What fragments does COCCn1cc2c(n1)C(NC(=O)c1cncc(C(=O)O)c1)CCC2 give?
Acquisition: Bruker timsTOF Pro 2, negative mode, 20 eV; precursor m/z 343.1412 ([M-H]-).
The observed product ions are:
343.141:1000, 299.153:60, 267.126:654, 241.108:48, 240.116:62, 240.102:54, 160.088:31, 121.041:111
Ion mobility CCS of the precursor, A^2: 191.2
